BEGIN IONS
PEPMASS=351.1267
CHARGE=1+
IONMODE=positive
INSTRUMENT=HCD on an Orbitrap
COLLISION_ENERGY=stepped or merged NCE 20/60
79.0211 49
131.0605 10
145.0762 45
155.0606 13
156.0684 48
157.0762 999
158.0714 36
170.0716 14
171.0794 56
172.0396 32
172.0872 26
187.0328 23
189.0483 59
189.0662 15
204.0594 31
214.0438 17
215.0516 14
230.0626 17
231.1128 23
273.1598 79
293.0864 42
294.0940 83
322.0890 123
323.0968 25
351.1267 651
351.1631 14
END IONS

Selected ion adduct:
[M+H]+
Give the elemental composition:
C19H18N4OS
Any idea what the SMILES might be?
CCOc1ccc(Nc2nc(-c3c(C)nc4ccccn34)cs2)cc1
